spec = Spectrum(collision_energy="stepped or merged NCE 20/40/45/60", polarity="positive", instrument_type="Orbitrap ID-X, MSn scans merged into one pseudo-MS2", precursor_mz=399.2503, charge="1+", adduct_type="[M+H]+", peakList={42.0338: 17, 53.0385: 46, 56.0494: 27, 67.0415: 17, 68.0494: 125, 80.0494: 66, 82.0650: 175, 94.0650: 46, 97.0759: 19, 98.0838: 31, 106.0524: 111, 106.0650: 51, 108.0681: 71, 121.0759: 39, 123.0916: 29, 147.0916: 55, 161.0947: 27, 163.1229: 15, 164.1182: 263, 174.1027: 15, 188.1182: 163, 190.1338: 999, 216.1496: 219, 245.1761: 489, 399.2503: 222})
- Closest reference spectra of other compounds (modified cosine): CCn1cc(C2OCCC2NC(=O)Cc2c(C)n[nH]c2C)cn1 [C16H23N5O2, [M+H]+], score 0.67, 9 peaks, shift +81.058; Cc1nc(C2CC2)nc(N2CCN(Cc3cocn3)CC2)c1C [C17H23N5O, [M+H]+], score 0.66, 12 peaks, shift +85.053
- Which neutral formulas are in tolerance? C21H30N6O2 (0.0 ppm), C16H30F4N6O (+3.3 ppm), C26H35FS (-3.3 ppm); 25 CHNOPSFCl formulas within 5 ppm
- Which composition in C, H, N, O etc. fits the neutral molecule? C21H30N6O2
- Exercise: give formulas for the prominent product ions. 245.1761 C14H21N4+, 216.1496 C13H18N3+, 190.1338 C11H16N3+, 188.1182 C11H14N3+, 164.1182 C9H14N3+, 106.0524 C6H6N2+, 82.0650 C5H8N+, 68.0494 C4H6N+
- Can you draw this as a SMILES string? Cc1nc(C2CC2)nc(N2CCN(Cc3nnc(C4CCOCC4)o3)CC2)c1C
- Which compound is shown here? 2-cyclopropyl-4,5-dimethyl-6-(4-{[5-(oxan-4-yl)-1,3,4-oxadiazol-2-yl]methyl}piperazin-1-yl)pyrimidine
